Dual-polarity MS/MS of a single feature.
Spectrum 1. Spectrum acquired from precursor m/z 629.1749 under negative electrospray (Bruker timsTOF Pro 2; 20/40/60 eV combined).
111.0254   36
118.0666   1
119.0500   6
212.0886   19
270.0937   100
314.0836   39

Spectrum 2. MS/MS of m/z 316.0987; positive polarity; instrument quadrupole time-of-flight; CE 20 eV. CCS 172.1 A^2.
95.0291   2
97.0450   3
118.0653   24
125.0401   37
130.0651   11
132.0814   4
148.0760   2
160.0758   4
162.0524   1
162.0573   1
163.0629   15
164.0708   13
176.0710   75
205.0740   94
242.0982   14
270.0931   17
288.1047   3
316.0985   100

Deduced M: 315.0911 from 629.1749 as [2M-H]-, 315.0914 from 316.0987 as [M+H]+.
FORMULA	C17H14FNO4
FRAGMENTS	from the [2M-H]- precursor, 314.0836 C17H13FNO4-, 270.0937 C16H13FNO2-, 212.0886 C14H11FN-, 119.0500 C8H7O-, 111.0254 C6H4FO-
SMILES	O=C(O)C1CN(C(=O)COc2ccc(F)cc2)c2ccccc21
NAME	1-[2-(4-fluorophenoxy)acetyl]-2,3-dihydro-1H-indole-3-carboxylic acid
